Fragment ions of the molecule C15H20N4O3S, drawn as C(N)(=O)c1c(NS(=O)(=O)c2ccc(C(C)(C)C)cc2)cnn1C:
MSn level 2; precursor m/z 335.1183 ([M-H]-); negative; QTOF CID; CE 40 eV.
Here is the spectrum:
W 0-5% | 149.0973,213.1272,317.1086
M 5-30% | 133.1025,276.0814,277.0889,335.1183
S 30-100% | 197.0647,292.1125
Ion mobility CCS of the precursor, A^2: 182.4
